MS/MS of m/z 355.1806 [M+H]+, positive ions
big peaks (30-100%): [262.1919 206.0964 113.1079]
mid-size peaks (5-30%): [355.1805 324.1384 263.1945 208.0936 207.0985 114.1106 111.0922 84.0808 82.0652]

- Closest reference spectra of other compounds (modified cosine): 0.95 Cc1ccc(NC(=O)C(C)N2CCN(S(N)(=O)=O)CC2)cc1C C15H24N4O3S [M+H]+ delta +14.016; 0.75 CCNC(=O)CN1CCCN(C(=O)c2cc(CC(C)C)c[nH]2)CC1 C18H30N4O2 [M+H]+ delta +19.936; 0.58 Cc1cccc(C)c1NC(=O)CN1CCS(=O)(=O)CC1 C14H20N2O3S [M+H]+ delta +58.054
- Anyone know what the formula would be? C16H26N4O3S
- Putative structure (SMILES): CCc1ccc(NC(=O)C(C)N2CCN(S(=O)(=O)NC)CC2)cc1
- MS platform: Bruker timsTOF Pro 2
- Which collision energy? stepped 20/40/60 eV
- CCS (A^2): 192.8
